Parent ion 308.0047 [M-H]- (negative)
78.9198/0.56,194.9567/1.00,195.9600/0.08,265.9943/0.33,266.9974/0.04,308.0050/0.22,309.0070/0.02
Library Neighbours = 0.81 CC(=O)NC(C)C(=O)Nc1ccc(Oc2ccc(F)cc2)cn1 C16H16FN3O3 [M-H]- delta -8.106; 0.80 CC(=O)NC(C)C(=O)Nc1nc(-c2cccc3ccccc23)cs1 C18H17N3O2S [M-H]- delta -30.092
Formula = C12H12BrN3O2
Fragments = 265.9943 C10H9BrN3O-; 194.9567 C7H4BrN2-; 78.9198 Br-
Smiles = c1(NC(=O)C(C)NC(C)=O)ccc(Br)c(C#N)c1
Instrument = Bruker timsTOF Pro 2
Collision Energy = 20/40/60 eV combined
Ccs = 162.9
